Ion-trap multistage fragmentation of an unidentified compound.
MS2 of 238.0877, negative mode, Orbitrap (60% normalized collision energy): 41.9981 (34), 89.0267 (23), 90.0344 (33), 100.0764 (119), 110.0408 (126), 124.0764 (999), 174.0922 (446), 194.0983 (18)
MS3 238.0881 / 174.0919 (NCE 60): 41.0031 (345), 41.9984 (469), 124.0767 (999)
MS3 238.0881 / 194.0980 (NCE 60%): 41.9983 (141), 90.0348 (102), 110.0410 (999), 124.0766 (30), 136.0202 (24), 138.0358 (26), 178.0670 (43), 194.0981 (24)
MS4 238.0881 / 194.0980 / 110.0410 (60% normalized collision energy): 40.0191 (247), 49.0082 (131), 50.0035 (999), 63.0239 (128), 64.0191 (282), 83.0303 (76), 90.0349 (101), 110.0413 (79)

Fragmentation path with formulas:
C12H13FNO3-, minus CHFO2 gives C11H12NO-
C12H13FNO3-, minus CO2 gives C11H13FNO-, minus C5H8O gives C6H5FN-
Which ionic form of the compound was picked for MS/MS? [M-H]-. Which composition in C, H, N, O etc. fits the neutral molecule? C12H14FNO3. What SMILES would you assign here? CC(C)(C)C(=O)Nc1ccc(F)c(C(=O)O)c1.
